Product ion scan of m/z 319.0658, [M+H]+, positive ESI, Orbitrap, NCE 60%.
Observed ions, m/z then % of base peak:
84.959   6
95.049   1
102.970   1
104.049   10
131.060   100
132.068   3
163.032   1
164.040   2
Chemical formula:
C16H15ClN2OS
Key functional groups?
thioether, benzene ring, imidazole, aryl chloride
Structure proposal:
Clc1ccc(OCCSCc2nc3ccccc3[nH]2)cc1
